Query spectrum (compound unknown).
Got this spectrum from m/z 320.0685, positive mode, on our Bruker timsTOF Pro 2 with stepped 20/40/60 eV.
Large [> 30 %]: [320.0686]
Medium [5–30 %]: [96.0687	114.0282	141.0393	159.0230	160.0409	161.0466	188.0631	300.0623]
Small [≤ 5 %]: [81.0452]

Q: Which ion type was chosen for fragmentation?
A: [M+H]+
Q: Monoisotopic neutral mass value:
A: 319.0602
Q: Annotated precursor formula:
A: C12H13F3N3O2S+
Q: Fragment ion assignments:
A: 300.0623 C12H12F2N3O2S+, 159.0230 C5H7N2O2S+, 96.0687 C5H8N2+, 81.0452 C4H5N2+
Q: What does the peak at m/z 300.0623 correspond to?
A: C12H12F2N3O2S+
Q: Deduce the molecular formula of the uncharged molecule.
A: C12H12F3N3O2S
Q: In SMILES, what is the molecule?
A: CCn1cc(S(=O)(=O)Nc2ccccc2C(F)(F)F)cn1
